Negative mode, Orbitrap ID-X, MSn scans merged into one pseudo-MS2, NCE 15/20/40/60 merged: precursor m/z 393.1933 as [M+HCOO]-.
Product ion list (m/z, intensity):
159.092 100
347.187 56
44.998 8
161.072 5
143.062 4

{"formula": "C21H24N4O", "rdbe": "12", "groups": "urea; benzene ring; imidazole", "smiles": "Cc1ccc(NC(=O)N2CC(n3c(C(C)C)nc4ccccc43)C2)cc1"}
